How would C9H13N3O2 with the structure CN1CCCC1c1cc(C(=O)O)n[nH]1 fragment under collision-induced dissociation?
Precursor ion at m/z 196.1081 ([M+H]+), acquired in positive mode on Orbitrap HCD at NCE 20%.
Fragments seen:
above 30% of base peak at m/z 196.1079.
5-30% at m/z 84.0806,147.0552,165.0657,178.0975.
